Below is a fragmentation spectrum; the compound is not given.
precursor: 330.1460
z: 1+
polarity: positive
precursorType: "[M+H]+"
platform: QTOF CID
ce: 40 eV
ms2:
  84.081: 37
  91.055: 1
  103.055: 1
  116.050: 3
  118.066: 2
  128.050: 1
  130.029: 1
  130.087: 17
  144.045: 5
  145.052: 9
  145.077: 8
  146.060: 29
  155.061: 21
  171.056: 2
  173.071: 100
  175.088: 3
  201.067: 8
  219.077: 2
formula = C17H19N3O4
smiles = Cn1nc(CC(=O)N2CCCCC2C(=O)O)c2ccccc2c1=O
